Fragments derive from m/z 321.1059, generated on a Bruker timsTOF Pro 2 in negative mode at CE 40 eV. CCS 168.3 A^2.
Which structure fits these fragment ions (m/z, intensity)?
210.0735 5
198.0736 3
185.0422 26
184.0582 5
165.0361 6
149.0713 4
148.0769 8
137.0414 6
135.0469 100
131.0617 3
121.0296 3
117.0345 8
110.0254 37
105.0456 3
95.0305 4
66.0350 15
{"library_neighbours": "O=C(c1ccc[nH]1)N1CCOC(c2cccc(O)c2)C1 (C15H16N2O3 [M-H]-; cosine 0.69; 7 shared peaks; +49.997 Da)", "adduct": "[M-H]-", "candidate_formulas": "C16H16F2N2O3 (+0.9 ppm), C12H23N2O4PS (+4.8 ppm), C14H13F3N6 (-6.8 ppm), C10H19ClN6O4 (-7.6 ppm), C22H14N2O (+8.0 ppm); 62 CHNOPSFCl formulas within 10 ppm", "formula": "C16H16F2N2O3", "smiles": "O=C(c1ccc[nH]1)N1CCOC(c2cccc(OC(F)F)c2)C1"}
